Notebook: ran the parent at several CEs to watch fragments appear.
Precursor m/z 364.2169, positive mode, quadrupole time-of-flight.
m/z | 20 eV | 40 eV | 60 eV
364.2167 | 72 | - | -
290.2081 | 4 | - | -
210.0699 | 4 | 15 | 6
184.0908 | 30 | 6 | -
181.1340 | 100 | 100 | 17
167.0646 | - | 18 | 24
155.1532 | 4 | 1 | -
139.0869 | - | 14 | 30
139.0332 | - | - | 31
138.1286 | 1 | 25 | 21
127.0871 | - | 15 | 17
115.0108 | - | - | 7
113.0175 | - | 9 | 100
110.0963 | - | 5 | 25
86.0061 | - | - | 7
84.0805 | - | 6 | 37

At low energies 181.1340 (C10H17N2O+) dominates the spectrum; 113.0175 (C4H5N2S+) does so at high energies.
Ion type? [M+H]+
Fragment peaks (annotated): 210.0699 C9H12N3OS+; 184.0908 C8H14N3S+; 181.1340 C10H17N2O+; 167.0646 C8H11N2S+; 139.0869 C7H11N2O+; 139.0332 C6H7N2S+; 138.1286 C9H16N+; 127.0871 C6H11N2O+
Molecular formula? C18H29N5OS
Structure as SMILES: O=C(NC1CCN(c2nccs2)CC1)NC1CCN(C2CCC2)CC1
Assigned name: 3-(1-cyclobutylpiperidin-4-yl)-1-[1-(1,3-thiazol-2-yl)piperidin-4-yl]urea
